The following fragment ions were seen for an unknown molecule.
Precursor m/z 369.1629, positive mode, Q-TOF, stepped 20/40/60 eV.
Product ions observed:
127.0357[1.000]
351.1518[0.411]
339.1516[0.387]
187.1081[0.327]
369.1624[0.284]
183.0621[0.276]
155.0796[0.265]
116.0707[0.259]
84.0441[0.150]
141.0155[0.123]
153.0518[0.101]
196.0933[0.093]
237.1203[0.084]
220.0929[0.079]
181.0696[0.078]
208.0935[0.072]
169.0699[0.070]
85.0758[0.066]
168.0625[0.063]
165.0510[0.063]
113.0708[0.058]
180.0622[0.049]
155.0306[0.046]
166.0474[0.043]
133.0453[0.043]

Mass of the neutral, [M+H]+ basis: 369.1629 - 1.0073 = 368.1556 Da
80 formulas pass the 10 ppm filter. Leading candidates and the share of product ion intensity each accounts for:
C11H22F2N8O2S +0.5 ppm, 84%
C13H28N4O4S2 +1.2 ppm, 83%
C18H22F2N2O4 +2.3 ppm, 86%
C16H24F4N2OS +2.9 ppm, 78%
Result: C18H22F2N2O4 (+2.3 ppm, RDBE 8). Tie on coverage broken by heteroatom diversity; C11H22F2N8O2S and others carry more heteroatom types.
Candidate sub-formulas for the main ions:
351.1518 C18H21F2N2O3+, loss of water (H2O)
339.1516 C17H21F2N2O3+, loss of formaldehyde (CH2O)
187.1081 C8H15N2O3+, loss of C10H8F2O
183.0621 C10H9F2O+, loss of C8H14N2O3
127.0357 C7H5F2+, loss of C11H18N2O4
All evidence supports C18H22F2N2O4 with the connectivity COC(=O)CCN1CCC(NC2CCOC2c2ccc(F)c(F)c2)C1=O.
